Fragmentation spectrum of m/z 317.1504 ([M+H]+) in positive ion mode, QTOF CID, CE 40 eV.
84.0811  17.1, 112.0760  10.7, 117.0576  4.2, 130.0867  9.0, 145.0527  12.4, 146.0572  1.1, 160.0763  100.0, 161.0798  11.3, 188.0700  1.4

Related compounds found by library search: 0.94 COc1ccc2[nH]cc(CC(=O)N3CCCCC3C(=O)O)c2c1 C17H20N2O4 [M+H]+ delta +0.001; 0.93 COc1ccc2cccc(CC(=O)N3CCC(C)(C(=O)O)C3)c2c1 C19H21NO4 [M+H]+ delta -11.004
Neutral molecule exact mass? 316.1423
Composition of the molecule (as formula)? C17H20N2O4
Inferred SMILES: COc1ccc2[nH]cc(CC(=O)N3CCC(C)(C(=O)O)C3)c2c1
